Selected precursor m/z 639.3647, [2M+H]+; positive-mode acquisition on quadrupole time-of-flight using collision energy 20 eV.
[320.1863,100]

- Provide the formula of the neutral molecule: C18H25NO4
- Predicted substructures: carboxylic acid, amide, benzene ring
- What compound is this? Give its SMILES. C(=O)(C1CCCCCC1)N(C)Cc1ccc(OCC(=O)O)cc1
